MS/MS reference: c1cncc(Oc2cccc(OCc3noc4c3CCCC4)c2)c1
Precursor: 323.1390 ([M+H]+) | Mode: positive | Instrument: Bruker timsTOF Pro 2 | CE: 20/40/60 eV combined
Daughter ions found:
77.0391/2 "C6H5+"|79.0480/6|81.0705/3 "C6H9+"|94.0656/3 "C6H8N+"|108.0812/4 "C7H10N+"|130.0659/3 "C9H8N+"|136.0762/19 "C8H10NO+"|170.0609/2 "C11H8NO+"|172.0762/4 "C11H10NO+"|186.0559/5 "C11H8NO2+"|187.0639/8 "C11H9NO2+"|188.0709/6 "C11H10NO2+"|200.0713/15 "C12H10NO2+"|214.0875/4 "C13H12NO2+"|323.1407/100 "C19H19N2O3+"
Collision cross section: 171.5
